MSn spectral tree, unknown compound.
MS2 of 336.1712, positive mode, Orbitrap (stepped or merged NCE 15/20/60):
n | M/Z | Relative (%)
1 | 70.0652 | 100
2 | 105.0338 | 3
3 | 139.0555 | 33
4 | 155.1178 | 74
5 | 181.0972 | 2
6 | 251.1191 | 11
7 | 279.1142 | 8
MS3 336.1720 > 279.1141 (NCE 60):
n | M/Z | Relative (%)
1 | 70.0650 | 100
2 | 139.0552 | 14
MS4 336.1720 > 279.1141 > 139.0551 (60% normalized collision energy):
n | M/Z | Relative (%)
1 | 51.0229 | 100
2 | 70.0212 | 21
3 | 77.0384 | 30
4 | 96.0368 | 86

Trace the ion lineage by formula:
C17H23FN3O3+ -(C3H7N)-> C14H16FN2O3+ -(C6H8N2O2)-> C8H8FO+
- Ion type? [M+H]+
- Elemental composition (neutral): C17H22FN3O3
- Canonical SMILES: COc1ccc(CNC(=O)N2CCCC2C(=O)NC2CC2)cc1F
